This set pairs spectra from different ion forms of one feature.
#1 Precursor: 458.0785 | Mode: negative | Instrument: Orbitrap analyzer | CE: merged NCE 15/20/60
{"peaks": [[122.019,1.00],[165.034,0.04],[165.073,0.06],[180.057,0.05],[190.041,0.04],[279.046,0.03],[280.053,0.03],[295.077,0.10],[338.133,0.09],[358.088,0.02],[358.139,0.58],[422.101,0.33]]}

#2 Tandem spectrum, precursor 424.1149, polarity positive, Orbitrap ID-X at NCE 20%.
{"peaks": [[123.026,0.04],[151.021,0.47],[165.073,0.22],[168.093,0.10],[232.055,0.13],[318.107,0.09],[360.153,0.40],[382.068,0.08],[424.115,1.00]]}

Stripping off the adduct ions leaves 423.1091 from 458.0785 as [M+Cl]-, 423.1076 from 424.1149 as [M+H]+.
formula: C19H22FN3O3S2
fragments: from the [M+H]+ precursor, 360.153 C19H23FN3OS+; 232.055 C8H11FN3O2S+; 168.093 C8H11FN3+; 165.073 C10H13S+; 151.021 C8H7OS+
smiles: CC(C)Sc1ccc(CC(=O)Nc2cc3c(cc2F)N(C)S(=O)(=O)N3C)cc1
